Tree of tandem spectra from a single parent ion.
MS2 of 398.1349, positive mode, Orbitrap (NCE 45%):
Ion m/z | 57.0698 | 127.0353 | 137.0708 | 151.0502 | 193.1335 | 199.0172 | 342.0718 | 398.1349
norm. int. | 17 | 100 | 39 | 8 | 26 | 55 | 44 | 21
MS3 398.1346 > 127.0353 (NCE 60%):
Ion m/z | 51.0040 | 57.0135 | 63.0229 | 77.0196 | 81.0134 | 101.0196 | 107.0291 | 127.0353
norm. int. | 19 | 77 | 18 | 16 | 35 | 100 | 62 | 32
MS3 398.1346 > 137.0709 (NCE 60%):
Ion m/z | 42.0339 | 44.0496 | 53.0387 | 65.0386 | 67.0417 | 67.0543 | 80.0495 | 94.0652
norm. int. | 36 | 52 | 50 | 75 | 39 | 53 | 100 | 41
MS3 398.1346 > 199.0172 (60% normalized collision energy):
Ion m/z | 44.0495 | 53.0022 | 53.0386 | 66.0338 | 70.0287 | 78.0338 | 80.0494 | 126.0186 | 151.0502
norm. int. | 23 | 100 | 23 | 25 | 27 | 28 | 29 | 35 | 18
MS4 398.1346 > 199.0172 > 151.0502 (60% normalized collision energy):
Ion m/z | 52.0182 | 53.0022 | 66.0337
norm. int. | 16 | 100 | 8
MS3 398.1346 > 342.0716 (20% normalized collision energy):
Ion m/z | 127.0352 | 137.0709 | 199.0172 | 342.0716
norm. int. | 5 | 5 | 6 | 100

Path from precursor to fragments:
C18H22F2N3O3S+ -(C11H17N3O3S)-> C7H5F2+
C18H22F2N3O3S+ -(C11H13F2NO2S)-> C7H9N2O+
C18H22F2N3O3S+ -(C11H15F2N)-> C7H7N2O3S+ -(OS)-> C7H7N2O2+
C18H22F2N3O3S+ -(C4H8)-> C14H14F2N3O3S+
Determine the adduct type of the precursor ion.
[M+H]+
What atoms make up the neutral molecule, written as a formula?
C18H21F2N3O3S
Proposed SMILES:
CC(C)CN1CCn2cc(S(=O)(=O)NCc3ccc(F)cc3F)cc2C1=O
